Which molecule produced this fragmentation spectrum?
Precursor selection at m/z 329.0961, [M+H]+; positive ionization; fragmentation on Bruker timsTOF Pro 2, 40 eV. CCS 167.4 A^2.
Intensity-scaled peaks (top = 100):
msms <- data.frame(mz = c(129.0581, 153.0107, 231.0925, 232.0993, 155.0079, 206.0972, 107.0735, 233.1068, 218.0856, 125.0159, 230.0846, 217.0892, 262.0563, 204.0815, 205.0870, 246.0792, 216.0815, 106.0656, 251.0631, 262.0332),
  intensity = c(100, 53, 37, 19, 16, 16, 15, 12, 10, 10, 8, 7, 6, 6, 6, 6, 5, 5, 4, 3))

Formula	C17H16N2O3S
Smiles	COCc1cccc(NS(=O)(=O)c2cccc3ncccc23)c1
Name	N-[3-(methoxymethyl)phenyl]quinoline-5-sulfonamide
